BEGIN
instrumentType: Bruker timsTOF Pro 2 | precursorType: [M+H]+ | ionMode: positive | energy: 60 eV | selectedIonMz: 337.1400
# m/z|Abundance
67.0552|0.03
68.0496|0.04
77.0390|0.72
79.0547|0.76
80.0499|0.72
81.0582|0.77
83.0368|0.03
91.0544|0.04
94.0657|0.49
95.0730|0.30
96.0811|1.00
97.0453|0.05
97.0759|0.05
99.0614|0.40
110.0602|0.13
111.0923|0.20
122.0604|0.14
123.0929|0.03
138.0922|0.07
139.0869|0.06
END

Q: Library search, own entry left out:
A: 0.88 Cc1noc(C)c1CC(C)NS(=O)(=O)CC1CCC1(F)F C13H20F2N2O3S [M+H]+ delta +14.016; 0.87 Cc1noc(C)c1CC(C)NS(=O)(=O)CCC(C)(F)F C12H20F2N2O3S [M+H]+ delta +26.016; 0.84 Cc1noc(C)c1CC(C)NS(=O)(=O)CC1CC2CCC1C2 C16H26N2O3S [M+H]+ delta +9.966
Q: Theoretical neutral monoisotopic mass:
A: 336.1319
Q: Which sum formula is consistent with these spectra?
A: C14H22F2N2O3S
Q: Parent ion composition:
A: C14H23F2N2O3S+
Q: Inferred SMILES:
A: Cc1noc(C)c1CC(C)NS(=O)(=O)CC1CCC(F)(F)C1
